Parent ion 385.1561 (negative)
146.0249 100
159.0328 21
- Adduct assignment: [M-H]-
- What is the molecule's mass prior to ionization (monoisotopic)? 386.1630
- Neutral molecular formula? C24H22N2O3
- Annotate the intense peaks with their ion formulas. 159.0328 C9H5NO2-, 146.0249 C8H4NO2-
- Mass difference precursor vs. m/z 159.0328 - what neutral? C15H16NO
- Putative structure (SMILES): O=C1c2ccccc2C(=O)N1C(CC(C)C)C(=O)Nc1ccc2ccccc2c1
- Instrument: Orbitrap ID-X
- Energy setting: NCE 60
